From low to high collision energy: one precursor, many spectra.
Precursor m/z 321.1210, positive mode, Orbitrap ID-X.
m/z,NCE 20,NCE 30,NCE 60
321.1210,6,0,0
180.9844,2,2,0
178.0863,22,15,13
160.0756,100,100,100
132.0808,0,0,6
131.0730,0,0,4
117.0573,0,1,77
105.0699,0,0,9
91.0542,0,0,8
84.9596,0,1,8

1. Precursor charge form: [M+H]+
2. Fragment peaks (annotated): 160.0756 C10H10NO+; 117.0573 C8H7N+
3. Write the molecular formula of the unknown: C17H15F3N2O
4. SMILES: c1c(N2C(=O)c3ccccc3NC2(C)C)cccc1C(F)(F)F
